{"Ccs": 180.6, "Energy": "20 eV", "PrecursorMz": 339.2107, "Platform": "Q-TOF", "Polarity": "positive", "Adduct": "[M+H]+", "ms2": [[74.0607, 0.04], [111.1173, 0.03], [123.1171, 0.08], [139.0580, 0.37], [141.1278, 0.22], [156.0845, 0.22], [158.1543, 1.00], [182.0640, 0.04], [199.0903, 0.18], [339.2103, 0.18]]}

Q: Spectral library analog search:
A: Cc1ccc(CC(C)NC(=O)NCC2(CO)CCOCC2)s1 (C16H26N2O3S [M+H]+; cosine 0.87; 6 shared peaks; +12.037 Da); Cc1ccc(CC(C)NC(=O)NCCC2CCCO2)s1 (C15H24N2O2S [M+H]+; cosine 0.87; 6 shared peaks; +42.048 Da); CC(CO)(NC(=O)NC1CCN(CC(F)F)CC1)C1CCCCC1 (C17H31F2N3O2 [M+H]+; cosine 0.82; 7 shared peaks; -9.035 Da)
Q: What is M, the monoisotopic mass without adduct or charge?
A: 338.2028
Q: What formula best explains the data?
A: C18H30N2O2S
Q: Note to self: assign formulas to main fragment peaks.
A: 158.1543 C9H20NO+, 156.0845 C8H14NS+, 139.0580 C8H11S+
Q: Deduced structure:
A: Cc1ccc(CC(C)NC(=O)NC2CCOC(C(C)(C)C)C2)s1
